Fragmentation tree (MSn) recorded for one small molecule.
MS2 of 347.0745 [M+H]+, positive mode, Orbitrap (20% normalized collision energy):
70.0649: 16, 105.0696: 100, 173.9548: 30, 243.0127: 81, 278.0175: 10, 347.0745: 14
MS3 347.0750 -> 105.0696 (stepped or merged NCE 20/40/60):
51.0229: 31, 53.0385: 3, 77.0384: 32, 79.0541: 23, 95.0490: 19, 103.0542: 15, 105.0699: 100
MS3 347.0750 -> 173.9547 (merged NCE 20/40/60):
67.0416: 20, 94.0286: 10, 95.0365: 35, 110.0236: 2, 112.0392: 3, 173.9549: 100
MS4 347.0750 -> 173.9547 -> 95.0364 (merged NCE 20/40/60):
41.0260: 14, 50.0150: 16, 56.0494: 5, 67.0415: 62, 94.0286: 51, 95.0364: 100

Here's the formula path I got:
C17H20BrN2O+ -(C9H11BrN2O)-> C8H9+
C17H20BrN2O+ -(C12H15N)-> C5H5BrNO+ -(Br)-> C5H5NO+
1. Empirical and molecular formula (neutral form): C17H19BrN2O
2. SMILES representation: CC(c1ccccc1)N1CCC(Oc2ccncc2Br)C1
